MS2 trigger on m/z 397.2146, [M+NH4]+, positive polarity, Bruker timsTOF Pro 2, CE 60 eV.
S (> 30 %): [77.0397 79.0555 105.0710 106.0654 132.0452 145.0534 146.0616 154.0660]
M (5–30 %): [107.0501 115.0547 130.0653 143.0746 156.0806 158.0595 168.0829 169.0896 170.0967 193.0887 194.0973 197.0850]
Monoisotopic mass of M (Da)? 379.1784. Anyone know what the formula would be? C23H25NO4. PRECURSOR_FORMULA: C23H29N2O4+. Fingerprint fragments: 77.0397 = phenyl. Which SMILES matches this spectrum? O=C(Nc1cccc(COCCc2ccccc2)c1)C1CC2(C1)CC2C(=O)O. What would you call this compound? 5-({3-[(2-phenylethoxy)methyl]phenyl}carbamoyl)spiro[2.3]hexane-1-carboxylic acid.
